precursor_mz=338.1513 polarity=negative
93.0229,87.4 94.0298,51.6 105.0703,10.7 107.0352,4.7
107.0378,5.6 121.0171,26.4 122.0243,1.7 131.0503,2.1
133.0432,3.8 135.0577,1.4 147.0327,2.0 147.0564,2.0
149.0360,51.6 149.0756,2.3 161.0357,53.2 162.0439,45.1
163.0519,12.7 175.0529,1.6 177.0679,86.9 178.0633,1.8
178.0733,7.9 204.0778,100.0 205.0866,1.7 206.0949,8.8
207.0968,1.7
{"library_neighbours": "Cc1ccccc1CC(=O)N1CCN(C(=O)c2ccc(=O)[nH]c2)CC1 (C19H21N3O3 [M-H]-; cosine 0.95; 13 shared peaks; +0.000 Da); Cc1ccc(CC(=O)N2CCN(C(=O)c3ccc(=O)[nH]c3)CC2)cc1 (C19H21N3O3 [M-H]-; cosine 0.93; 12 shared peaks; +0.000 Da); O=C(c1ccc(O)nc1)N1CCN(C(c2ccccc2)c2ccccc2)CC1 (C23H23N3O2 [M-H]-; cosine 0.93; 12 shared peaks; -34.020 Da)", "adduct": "[M-H]-", "formula": "C19H21N3O3", "fragments": "204.0778 C10H10N3O2-; 177.0679 C9H9N2O2-; 162.0439 C8H6N2O2-; 161.0357 C8H5N2O2-; 149.0360 C7H5N2O2-; 121.0171 C6H3NO2-; 94.0298 C5H4NO-; 93.0229 C5H3NO-", "rdbe": "11", "smiles": "Cc1cccc(CC(=O)N2CCN(C(=O)c3ccc(=O)[nH]c3)CC2)c1", "name": "5-{4-[2-(3-methylphenyl)acetyl]piperazine-1-carbonyl}-1,2-dihydropyridin-2-one", "instrument": "Bruker timsTOF Pro 2", "collision_energy": "60 eV", "ccs": "194.0"}
